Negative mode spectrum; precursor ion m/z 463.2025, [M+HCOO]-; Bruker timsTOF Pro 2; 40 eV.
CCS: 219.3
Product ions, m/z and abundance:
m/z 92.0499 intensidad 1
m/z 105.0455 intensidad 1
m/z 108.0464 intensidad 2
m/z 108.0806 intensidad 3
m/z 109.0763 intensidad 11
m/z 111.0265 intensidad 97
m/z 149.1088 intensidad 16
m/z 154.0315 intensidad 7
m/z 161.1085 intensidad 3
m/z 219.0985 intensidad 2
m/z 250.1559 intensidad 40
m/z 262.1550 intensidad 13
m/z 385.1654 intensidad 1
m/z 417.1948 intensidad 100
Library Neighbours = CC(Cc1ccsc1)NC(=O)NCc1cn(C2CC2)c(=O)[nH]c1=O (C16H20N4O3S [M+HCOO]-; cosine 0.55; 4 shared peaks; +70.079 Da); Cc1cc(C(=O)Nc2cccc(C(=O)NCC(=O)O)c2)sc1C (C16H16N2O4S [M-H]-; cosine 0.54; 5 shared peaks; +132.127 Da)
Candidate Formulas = C21H30N4O3S (+1.0 ppm), C19H32FN2O5P (+2.4 ppm), C19H35ClF3O2P (+6.6 ppm), C16H36ClFN4OS2 (+9.5 ppm); 119 CHNOPSFCl formulas within 10 ppm
Formula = C21H30N4O3S
Precursor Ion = C22H31N4O5S-
Fragments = 417.1948 C21H29N4O3S-; 250.1559 C13H20N3O2-; 111.0265 C6H7S-
Smiles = COCCN1C(=O)CC(CNC(=O)c2cc(C)sc2C)C1c1cnn(C(C)C)c1
